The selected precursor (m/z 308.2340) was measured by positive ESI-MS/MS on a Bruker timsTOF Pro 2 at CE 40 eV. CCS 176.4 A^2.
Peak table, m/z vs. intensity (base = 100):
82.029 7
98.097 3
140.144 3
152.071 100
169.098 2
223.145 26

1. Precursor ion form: [M+H]+
2. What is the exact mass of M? 307.2260
3. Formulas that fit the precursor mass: C14H30FN3O3 (-1.3 ppm), C17H29N3O2 (+2.4 ppm), C16H34ClNO2 (-3.5 ppm), C14H33N3O2S (-8.5 ppm); 9 CHNOPSFCl formulas within 10 ppm
4. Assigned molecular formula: C17H29N3O2
5. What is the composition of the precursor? C17H30N3O2+
6. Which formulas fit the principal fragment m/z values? 223.145 C12H19N2O2+, 152.071 C8H10NO2+, 82.029 C4H4NO+
7. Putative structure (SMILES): Cc1noc(C(C)C)c1C(=O)NCC(C)CN1CCCCC1
